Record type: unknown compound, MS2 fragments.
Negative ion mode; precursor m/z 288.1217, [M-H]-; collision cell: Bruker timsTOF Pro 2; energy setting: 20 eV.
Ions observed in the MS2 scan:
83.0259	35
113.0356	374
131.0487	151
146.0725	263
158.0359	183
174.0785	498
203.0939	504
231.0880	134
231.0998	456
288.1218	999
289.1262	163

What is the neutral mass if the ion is [M-H]-? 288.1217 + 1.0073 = 289.1290 Da.
Got 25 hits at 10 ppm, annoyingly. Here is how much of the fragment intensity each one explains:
C12H15N7O2 +0.9 ppm, 94%
C7H15F4N7O +5.4 ppm, 94%
C10H14F3N7 +9.3 ppm, 79%
Result: C12H15N7O2 (+0.9 ppm, RDBE 9). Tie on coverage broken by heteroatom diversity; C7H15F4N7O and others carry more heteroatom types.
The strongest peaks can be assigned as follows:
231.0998 C10H11N6O-, loss of C2H3NO
174.0785 C8H8N5-, loss of C4H6N2O2
113.0356 C4H5N2O2-, loss of C8H9N5
83.0259 C3H3N2O-, loss of C9H11N5O
Substructure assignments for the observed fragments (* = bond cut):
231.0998 *NCC(=O)Nc1cccc(-c2nnnn2C)c1
174.0785 *Nc1cccc(-c2nnnn2C)c1
113.0356 *C(=O)CNC(=O)CN
Final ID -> n1nc(-c2cccc(NC(=O)CNC(=O)CN)c2)n(C)n1 | C12H15N7O2
